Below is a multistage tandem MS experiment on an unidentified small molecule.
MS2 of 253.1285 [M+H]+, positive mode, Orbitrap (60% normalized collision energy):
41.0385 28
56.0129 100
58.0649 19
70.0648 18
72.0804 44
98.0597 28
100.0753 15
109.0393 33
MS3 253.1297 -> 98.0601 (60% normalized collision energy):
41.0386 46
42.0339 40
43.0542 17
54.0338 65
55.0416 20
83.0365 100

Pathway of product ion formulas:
C11H17N4O3+ -(C6H9N3O2)-> C5H8NO+
Question: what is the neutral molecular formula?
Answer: C11H16N4O3
Question: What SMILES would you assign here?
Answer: CC1CN(C(N)=O)CC(c2nc(C3CC3)no2)O1
